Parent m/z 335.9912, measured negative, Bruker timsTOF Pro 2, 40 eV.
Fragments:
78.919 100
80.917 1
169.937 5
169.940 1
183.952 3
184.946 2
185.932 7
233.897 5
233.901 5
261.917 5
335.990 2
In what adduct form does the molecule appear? [M-H]-
State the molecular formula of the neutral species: C11H16BrNO4S
Structure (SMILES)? c1(Br)ccc(S(=O)(=O)NCCCO)cc1OCC
